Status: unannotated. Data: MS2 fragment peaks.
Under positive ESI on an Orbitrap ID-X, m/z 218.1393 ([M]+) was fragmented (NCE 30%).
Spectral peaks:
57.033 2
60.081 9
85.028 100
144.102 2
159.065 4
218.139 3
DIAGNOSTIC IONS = 85.028 = acylcarnitine marker; 60.081 = protonated trimethylamine
FORMULA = C10H20NO4+
NP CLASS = Fatty acids; Fatty esters
GROUPS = carboxylic acid; ester; quaternary ammonium
SMILES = CCC(=O)OC(CC(=O)O)C[N+](C)(C)C
NAME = Propionyl-L-Carnitine
